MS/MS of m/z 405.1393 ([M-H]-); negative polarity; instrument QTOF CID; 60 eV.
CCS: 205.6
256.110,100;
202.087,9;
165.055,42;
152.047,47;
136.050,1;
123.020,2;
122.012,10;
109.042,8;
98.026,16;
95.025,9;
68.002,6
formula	C22H22N4O2S
fragments	202.087 C12H12NO2-, 98.026 C4H4NO2-, 95.025 C4H3N2O-
groups	amide, lactam, benzene ring
smiles	O=C(Nc1nnc(Cc2ccccc2)s1)C1CC(=O)N(CCc2ccccc2)C1
name	N-(5-benzyl-1,3,4-thiadiazol-2-yl)-5-oxo-1-(2-phenylethyl)pyrrolidine-3-carboxamide
